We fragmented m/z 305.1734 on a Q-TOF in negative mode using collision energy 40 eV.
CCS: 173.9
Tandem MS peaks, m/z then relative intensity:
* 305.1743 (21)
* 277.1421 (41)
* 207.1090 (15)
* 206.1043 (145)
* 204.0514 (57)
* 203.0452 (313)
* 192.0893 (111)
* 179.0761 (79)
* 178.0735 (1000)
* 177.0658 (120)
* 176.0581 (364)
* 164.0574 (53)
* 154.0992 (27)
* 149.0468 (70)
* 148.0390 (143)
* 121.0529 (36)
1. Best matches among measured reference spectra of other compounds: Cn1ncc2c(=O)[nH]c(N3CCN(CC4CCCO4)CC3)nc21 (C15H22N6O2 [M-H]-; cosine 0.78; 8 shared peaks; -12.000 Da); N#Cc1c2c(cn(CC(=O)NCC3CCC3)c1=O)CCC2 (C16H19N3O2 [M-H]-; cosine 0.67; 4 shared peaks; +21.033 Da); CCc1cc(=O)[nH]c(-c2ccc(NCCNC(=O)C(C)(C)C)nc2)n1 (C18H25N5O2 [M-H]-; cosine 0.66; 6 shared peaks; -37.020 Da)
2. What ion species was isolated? [M-H]-
3. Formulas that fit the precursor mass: C14H22N6O2 (+0.8 ppm), C12H27N4O3P (-4.6 ppm), C13H26N2O6 (+5.2 ppm); 19 CHNOPSFCl formulas within 10 ppm
4. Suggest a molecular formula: C14H22N6O2
5. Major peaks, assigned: 277.1421 C12H17N6O2-; 206.1043 C9H12N5O-; 203.0452 C8H5N5O2-; 192.0893 C8H10N5O-; 178.0735 C7H8N5O-; 176.0581 C7H6N5O-; 164.0574 C6H6N5O-; 149.0468 C6H5N4O-
6. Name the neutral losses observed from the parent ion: C2H4 (ethylene) to 277.1421
7. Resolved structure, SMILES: CCN(CC(=O)NC(C)(C)C)c1nc2c(cnn2C)c(=O)[nH]1
